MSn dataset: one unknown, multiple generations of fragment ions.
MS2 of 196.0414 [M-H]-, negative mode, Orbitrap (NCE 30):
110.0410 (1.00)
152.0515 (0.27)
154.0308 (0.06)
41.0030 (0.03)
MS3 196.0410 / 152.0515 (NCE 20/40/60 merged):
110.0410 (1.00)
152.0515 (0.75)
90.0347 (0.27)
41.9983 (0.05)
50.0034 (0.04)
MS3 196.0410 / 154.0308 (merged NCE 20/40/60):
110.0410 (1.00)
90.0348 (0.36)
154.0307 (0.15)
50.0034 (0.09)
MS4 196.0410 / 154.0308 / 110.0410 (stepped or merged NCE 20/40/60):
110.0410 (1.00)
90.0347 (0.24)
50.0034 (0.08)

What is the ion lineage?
C9H7FNO3-, minus CO2 gives C8H7FNO-
C9H7FNO3-, minus C2H2O gives C7H5FNO2-, minus CO2 gives C6H5FN-
formula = C9H8FNO3
name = 2-Acetamido-4-fluorobenzoic acid
smiles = Fc1ccc(C(=O)O)c(NC(C)=O)c1
